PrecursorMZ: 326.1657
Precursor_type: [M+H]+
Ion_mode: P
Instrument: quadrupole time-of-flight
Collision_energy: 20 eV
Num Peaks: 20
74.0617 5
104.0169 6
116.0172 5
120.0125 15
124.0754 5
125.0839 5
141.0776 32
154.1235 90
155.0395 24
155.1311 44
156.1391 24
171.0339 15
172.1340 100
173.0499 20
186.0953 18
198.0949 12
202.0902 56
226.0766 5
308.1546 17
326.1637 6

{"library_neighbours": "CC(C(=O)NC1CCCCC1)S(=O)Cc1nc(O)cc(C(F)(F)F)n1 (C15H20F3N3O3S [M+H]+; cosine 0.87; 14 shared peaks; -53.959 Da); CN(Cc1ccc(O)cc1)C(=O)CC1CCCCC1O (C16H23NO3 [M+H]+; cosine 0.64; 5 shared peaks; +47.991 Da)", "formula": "C14H23N5O2S", "precursor_ion": "C14H24N5O2S+", "fragments": "308.1546 C14H22N5OS+, 202.0902 C9H16NO2S+, 186.0953 C9H16NOS+, 173.0499 C5H9N4OS+, 156.1391 C9H18NO+, 155.0395 C5H7N4S+, 154.1235 C9H16NO+, 120.0125 C3H6NO2S+", "smiles": "CC(C(=O)NC1CCCCC1)S(=O)Cc1nnnn1C1CC1"}
